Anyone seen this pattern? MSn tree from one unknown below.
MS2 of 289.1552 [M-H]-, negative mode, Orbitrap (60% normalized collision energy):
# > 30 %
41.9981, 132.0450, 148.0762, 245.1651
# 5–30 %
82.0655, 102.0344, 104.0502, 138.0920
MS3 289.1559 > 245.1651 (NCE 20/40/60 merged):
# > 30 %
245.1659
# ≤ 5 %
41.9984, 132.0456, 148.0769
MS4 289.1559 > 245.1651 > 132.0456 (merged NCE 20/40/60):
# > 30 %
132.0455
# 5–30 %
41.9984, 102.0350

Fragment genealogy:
C16H21N2O3- -(CO2)-> C15H21N2O- -(C7H15N)-> C8H6NO-
FORMULA	C16H22N2O3
SMILES	O=C(CCC1CCCNC1)NCc1ccccc1C(=O)O
